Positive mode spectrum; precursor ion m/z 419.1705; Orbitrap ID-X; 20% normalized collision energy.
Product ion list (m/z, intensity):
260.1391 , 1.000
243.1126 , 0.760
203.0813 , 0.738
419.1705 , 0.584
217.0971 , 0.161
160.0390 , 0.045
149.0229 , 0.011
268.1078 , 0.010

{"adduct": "[M+H]+", "formula": "C23H22N4O4", "smiles": "CCOc1ccc(-c2ccc(=O)n(CCNC(=O)Cc3noc4ccccc34)n2)cc1"}
